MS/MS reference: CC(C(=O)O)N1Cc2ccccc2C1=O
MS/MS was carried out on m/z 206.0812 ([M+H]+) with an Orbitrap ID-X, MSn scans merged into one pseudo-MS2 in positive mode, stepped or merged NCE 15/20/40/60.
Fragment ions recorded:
160.0755 / 100 = C10H10NO+
91.0541 / 37 = C7H7+
132.0443 / 23 = C8H6NO+
65.0385 / 13
119.0490 / 11 = C8H7O+
206.0808 / 11 = C11H12NO3+
89.0384 / 8 = C7H5+
104.0493 / 8 = C7H6N+
